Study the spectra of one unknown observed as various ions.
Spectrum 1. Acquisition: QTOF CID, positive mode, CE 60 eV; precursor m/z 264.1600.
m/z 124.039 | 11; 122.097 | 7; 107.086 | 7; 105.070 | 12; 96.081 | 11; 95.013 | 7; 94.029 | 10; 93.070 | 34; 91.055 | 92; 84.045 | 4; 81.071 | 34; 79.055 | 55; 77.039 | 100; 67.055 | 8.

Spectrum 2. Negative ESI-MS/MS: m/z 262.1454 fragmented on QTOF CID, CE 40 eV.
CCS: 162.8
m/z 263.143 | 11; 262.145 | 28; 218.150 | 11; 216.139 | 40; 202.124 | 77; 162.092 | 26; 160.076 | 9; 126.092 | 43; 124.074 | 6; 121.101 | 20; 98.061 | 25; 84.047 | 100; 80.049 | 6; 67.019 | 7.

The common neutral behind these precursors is 263.1527 from 264.1600 as [M+H]+; 263.1527 from 262.1454 as [M-H]-.
FORMULA	C15H21NO3
FRAGMENTS	from the [M+H]+ precursor, 93.070 C7H9+, 91.055 C7H7+, 81.071 C6H9+, 79.055 C6H7+, 77.039 C6H5+
SMILES	O=C(O)C1CC1C(=O)N1CCCC2(CC=CCC2)C1
NAME	2-{2-azaspiro[5.5]undec-8-ene-2-carbonyl}cyclopropane-1-carboxylic acid
